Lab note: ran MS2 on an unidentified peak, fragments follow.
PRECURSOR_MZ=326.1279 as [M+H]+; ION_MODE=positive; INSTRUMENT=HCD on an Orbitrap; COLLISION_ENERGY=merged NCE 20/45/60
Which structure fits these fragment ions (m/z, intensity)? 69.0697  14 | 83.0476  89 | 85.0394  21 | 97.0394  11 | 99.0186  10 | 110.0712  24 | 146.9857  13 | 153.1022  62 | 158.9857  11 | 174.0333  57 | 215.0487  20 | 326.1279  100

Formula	C13H19N5O3S
Smiles	CCn1nccc1NS(=O)(=O)c1cnn2c1OCC(C)(C)C2
Name	N-(1-ethyl-1H-pyrazol-5-yl)-6,6-dimethyl-5H,6H,7H-pyrazolo[3,2-b][1,3]oxazine-3-sulfonamide
